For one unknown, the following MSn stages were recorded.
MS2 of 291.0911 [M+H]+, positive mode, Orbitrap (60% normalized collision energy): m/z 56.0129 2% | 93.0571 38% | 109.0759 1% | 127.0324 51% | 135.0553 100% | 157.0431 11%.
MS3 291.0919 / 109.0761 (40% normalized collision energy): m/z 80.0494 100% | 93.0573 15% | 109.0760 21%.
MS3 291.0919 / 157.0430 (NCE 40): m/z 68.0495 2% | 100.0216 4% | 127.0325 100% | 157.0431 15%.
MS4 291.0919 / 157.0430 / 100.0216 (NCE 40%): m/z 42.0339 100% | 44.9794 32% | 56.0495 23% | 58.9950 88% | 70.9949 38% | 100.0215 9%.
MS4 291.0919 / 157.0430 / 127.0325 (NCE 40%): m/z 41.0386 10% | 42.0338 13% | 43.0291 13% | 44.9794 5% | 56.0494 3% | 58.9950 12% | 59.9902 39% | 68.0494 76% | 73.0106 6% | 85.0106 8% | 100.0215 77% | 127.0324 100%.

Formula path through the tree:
C13H15N4O2S+, minus C7H6N2O2S gives C6H9N2+
C13H15N4O2S+, minus C7H6N2O gives C6H9N2OS+, minus C2H3NO gives C4H6NS+
C13H15N4O2S+, minus C7H6N2O gives C6H9N2OS+, minus CH2O gives C5H7N2S+
Top-ranked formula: C13H14N4O2S. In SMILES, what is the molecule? O=C(NCc1cccnc1)Nc1nc2c(s1)COCC2.
